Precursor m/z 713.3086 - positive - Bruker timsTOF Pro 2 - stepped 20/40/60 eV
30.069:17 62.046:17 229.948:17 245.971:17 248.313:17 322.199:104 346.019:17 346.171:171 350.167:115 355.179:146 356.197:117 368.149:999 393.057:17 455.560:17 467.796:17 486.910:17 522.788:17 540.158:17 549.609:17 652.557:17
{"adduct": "[2M+Na]+", "neutral_mass": "345.1601", "formula": "C17H20FN5O2", "smiles": "CN(CC1CC(F)CN1Cc1cncnc1)C(=O)c1cccnc1O"}
